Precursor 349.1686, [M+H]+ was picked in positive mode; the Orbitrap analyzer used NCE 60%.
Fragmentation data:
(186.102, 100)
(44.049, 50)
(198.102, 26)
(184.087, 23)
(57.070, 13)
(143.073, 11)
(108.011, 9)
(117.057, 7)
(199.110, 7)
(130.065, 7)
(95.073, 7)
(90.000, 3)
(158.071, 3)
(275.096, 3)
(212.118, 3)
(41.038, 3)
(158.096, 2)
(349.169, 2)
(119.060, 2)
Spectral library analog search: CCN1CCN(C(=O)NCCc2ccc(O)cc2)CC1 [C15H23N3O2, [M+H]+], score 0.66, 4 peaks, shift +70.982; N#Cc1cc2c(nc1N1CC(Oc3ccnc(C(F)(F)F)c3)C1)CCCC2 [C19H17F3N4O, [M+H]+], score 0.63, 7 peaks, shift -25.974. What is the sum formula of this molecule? C17H24N4O2S. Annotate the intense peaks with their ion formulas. 198.102 C12H12N3+, 186.102 C11H12N3+, 184.087 C11H10N3+, 57.070 C4H9+, 44.049 C2H6N+. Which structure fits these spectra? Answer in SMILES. CCCCS(=O)(=O)NCCn1nc(-c2ccccn2)cc1C1CC1.
